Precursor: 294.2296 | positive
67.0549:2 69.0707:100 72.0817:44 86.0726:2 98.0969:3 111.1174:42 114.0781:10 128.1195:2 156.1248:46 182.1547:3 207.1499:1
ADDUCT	[M+H]+
NEUTRAL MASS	293.2216
FORMULA	C15H27N5O
FRAGMENTS	156.1248 C6H14N5+; 114.0781 C3H8N5+; 111.1174 C8H15+; 72.0817 C4H10N+; 69.0707 C5H9+
RDBE	5
SMILES	CC(C)N(CCc1nn[nH]n1)C(=O)C1CCCCCCC1
NAME	N-(propan-2-yl)-N-[2-(2H-1,2,3,4-tetrazol-5-yl)ethyl]cyclooctanecarboxamide
INSTRUMENT	Bruker timsTOF Pro 2
COLLISION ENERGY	40 eV
CCS	175.1
